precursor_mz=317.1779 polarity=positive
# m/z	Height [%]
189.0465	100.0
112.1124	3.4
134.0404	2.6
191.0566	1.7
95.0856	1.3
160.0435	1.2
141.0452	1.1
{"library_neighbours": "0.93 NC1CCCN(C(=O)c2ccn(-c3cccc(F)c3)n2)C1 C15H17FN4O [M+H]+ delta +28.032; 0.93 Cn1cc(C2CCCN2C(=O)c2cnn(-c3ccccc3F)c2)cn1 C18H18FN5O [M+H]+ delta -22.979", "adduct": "[M+H]+", "candidate_formulas": "C17H21FN4O (+2.2 ppm), C16H25FO5 (+6.4 ppm), C13H27ClF2N2O2 (-7.2 ppm), C11H26ClFN4O3 (+9.1 ppm); 24 CHNOPSFCl formulas within 10 ppm", "formula": "C17H21FN4O", "smiles": "CC(N)C1CCCN(C(=O)c2ccn(-c3ccccc3F)n2)C1", "instrument": "Bruker timsTOF Pro 2", "collision_energy": "40 eV", "ccs": "178.5"}
